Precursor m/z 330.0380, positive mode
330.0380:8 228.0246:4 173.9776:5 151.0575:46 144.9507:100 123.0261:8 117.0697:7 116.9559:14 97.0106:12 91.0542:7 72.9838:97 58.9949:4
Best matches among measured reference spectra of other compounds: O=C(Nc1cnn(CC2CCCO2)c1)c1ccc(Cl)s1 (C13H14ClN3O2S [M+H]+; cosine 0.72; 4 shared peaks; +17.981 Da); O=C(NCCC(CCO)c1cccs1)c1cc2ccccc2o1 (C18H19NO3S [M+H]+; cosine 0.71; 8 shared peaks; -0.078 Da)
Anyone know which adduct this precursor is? [M+H]+
What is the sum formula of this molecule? C14H16ClNO2S2
State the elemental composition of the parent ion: C14H17ClNO2S2+
Unsaturation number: 7
Q: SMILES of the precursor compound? C(O)CC(CCNC(=O)c1ccc(Cl)s1)c1cccs1
Which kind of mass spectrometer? Orbitrap ID-X, MSn scans merged into one pseudo-MS2
Collision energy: NCE 20/30/40/60 merged
